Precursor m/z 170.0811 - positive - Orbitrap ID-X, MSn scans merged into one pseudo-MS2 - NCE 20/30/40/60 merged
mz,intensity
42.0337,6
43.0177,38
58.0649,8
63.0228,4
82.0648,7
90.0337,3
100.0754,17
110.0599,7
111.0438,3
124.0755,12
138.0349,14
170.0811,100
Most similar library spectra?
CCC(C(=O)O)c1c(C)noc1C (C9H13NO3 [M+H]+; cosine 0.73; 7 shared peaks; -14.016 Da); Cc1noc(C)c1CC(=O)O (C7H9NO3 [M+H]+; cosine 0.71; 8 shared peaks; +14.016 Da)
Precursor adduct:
[M+H]+
Exact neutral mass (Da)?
169.0739
What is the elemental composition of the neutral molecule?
C8H11NO3
Which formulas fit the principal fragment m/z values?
124.0755 C7H10NO+, 110.0599 C6H8NO+, 43.0177 C2H3O+
What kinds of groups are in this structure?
carboxylic acid
Structure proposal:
Cc1noc(C)c1C(C)C(=O)O
